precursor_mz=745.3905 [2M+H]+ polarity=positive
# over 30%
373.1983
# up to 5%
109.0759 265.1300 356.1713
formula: C18H24N6O3
precursor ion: C36H49N12O6+
fragments: 373.1983 C18H25N6O3+, 356.1713 C18H22N5O3+, 265.1300 C12H17N4O3+
groups: amide, urea, pyridine, morpholine, pyrazole
smiles: CC1CN(C(=O)Cn2cc(NC(=O)NCc3cccnc3)cn2)CC(C)O1
name: 3-{1-[2-(2,6-dimethylmorpholin-4-yl)-2-oxoethyl]-1H-pyrazol-4-yl}-1-[(pyridin-3-yl)methyl]urea
instrument: Bruker timsTOF Pro 2
collision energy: 20/40/60 eV combined
ccs: 272.7
